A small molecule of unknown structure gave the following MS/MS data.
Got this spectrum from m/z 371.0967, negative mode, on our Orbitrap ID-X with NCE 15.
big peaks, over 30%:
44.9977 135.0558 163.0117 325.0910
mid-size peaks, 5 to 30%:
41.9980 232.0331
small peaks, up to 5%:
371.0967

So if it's [M+HCOO]-, the molecule itself is 371.0967 - 44.9982 = 326.0985 Da.
Candidates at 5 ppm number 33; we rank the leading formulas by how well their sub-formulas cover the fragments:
C12H18N6OS2 +0.4 ppm, 100%
C14H13F3N4O2 -1.7 ppm, 100%
C17H12F2N4O +1.8 ppm, 100%
C9H19N4O7P -2.0 ppm, 100%
C11H14N6O6 +3.1 ppm, 100%
Tie-break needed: C14H13F3N4O2 = C11H14N6O6 on fragment coverage. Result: C14H13F3N4O2 (-1.7 ppm, RDBE 9).
Fragment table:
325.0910 C14H12F3N4O2-, loss of formic acid from the adduct (CH2O2)
135.0558 C7H7N2O-, loss of C8H7F3N2O3
41.9980 CNO-, loss of C14H14F3N3O3; cyanate
Substructures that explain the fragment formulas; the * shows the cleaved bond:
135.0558 *NC(=O)Nc1ccccc1
It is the C14H13F3N4O2 compound drawn as O=C(NCCn1nc(C(F)(F)F)ccc1=O)Nc1ccccc1.
